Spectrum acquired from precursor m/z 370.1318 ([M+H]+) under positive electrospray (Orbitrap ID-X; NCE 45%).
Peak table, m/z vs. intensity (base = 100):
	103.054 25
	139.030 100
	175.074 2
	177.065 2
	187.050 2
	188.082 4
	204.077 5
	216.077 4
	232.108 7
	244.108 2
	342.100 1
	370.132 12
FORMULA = C20H20ClN3O2
FRAGMENTS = 232.108 C12H14N3O2+; 216.077 C11H10N3O2+; 204.077 C10H10N3O2+; 139.030 C8H8Cl+; 103.054 C8H7+
SMILES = CCOc1ccccc1-n1ccnc(NCCc2ccc(Cl)cc2)c1=O
NAME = 3-{[2-(4-chlorophenyl)ethyl]amino}-1-(2-ethoxyphenyl)-1,2-dihydropyrazin-2-one
